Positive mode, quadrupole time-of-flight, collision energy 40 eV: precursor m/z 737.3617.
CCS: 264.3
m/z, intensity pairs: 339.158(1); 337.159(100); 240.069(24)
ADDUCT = [2M+H]+
FORMULA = C18H28N2O4S
SMILES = O=C(NCC(C)(OC)C1CC1)c1cc(C)c(C)c(S(=O)(=O)N(C)C)c1
